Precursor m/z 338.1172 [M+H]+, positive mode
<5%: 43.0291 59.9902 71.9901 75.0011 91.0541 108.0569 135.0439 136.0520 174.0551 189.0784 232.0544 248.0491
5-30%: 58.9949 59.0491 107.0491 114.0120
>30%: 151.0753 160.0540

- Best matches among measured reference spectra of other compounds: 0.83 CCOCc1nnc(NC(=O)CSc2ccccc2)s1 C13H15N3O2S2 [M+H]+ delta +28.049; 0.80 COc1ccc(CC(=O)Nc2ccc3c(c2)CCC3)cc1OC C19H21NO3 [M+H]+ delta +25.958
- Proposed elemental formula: C15H19N3O4S
- The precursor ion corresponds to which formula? C15H20N3O4S+
- Assigned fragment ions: 248.0491 C11H10N3O2S+; 160.0540 C5H10N3OS+; 151.0753 C9H11O2+; 114.0120 C3H4N3S+; 108.0569 C7H8O+; 107.0491 C7H7O+; 59.0491 C3H7O+
- Which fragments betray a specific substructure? 107.0491 = hydroxybenzyl
- Translate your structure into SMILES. CCOCc1nnc(NC(=O)Cc2ccc(OC)c(OC)c2)s1
- Which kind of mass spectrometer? Orbitrap ID-X
- Which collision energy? NCE 60
